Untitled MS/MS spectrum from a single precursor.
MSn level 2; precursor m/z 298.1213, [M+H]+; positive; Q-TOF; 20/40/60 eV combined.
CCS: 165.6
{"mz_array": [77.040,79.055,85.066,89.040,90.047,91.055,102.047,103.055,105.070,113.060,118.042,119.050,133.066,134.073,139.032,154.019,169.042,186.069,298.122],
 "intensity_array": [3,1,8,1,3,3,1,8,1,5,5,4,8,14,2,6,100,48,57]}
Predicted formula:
C15H20ClNO3
Annotated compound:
N-[2-(2-chloro-4-methoxyphenyl)ethyl]oxane-3-carboxamide
Candidate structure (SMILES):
COc1ccc(CCNC(=O)C2CCCOC2)c(Cl)c1
